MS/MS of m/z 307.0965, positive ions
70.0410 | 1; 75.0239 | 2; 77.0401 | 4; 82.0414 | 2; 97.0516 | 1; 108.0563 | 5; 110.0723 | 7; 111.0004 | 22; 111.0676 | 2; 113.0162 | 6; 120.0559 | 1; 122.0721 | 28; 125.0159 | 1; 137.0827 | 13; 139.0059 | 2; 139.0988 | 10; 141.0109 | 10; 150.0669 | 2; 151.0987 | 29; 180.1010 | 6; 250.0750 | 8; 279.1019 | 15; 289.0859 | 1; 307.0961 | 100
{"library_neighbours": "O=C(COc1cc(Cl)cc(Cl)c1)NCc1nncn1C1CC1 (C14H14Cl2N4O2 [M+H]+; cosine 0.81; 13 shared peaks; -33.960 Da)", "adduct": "[M+H]+", "formula": "C14H15ClN4O2", "diagnostic_ions": "77.0401 = phenyl", "rdbe": "9", "smiles": "O=C(COc1ccc(Cl)cc1)NCc1nncn1C1CC1", "name": "2-(4-chlorophenoxy)-N-[(4-cyclopropyl-4H-1,2,4-triazol-3-yl)methyl]acetamide", "instrument": "Bruker timsTOF Pro 2", "collision_energy": "20/40/60 eV combined", "ccs": "169.6"}
